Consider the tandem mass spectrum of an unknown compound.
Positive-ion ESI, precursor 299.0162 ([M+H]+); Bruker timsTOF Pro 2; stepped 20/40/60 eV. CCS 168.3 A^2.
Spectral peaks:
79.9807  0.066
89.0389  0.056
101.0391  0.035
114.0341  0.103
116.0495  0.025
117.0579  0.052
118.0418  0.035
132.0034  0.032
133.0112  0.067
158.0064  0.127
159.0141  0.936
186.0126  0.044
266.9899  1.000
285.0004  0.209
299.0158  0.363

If [M+H]+ is correct, the neutral compound is 299.0162 - 1.0073 = 298.0089 Da.
75 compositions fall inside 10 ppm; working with C11H10N2O4S2 (+2.4 ppm; RDBE 8).
Peak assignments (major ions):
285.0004 C10H9N2O4S2+, loss of CH2
266.9899 C10H7N2O3S2+, loss of methanol (CH4O)
158.0064 C9H4NS+, loss of C2H7NO4S
79.9807 H2NO2S+, loss of C11H9NO2S
Assigned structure COC(=O)c1nc(-c2ccc(S(N)(=O)=O)cc2)cs1; molecular formula C11H10N2O4S2.
